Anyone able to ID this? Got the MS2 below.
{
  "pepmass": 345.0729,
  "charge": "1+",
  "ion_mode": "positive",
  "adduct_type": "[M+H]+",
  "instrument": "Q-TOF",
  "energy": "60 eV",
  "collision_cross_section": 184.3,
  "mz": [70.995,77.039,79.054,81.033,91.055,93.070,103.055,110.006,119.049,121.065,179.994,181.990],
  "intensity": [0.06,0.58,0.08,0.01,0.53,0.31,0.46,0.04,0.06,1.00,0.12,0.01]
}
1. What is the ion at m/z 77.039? C6H5+
2. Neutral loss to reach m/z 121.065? C9H8N2OS2
3. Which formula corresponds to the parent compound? C17H16N2O2S2
4. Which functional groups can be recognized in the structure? amide; furan; thiophene; thiazole
5. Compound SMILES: O=C(Cc1csc(-c2ccsc2)n1)NC1CCCc2occc21
